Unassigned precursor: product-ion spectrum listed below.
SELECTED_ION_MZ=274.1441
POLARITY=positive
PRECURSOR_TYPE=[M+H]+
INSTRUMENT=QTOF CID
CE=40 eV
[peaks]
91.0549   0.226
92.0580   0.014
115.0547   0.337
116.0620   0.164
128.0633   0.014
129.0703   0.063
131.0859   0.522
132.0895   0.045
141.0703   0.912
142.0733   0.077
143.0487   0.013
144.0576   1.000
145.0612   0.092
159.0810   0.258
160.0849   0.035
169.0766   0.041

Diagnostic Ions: 91.0549 = benzyl/tropylium
Formula: C16H19NO3
Rdbe: 8
Smiles: Cc1ccccc1C1CC1C(=O)NC1(C(=O)O)CCC1
Name: 1-[2-(2-methylphenyl)cyclopropaneamido]cyclobutane-1-carboxylic acid
